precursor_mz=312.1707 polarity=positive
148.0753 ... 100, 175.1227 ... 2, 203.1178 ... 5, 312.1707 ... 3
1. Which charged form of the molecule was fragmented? [M+H]+
2. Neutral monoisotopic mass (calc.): 311.1634
3. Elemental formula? C18H21N3O2
4. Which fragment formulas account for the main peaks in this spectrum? 203.1178 C12H15N2O+; 148.0753 C9H10NO+
5. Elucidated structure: Cc1cc(OC2CN(C(=O)c3cccc(N(C)C)c3)C2)ccn1
6. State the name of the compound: N,N-dimethyl-3-{3-[(2-methylpyridin-4-yl)oxy]azetidine-1-carbonyl}aniline
7. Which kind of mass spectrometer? Orbitrap ID-X
8. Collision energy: 30% (normalized)
